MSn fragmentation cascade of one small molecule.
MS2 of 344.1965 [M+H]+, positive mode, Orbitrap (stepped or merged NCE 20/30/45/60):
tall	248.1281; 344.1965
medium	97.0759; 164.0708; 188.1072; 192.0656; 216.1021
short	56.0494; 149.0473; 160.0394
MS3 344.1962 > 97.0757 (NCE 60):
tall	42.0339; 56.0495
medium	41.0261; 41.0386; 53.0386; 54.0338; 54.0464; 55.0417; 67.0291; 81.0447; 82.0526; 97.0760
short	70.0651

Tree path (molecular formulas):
C19H26N3O3+ -(C14H17NO3)-> C5H9N2+
What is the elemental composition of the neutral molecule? C19H25N3O3. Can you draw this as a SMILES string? COC(=O)C1=C(C)NC2=C(C(=O)CC(C)(C)C2)C1c1cnn(C)c1C. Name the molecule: methyl 4-(1,5-dimethyl-1H-pyrazol-4-yl)-2,7,7-trimethyl-5-oxo-1,4,5,6,7,8-hexahydro-3-quinolinecarboxylate.
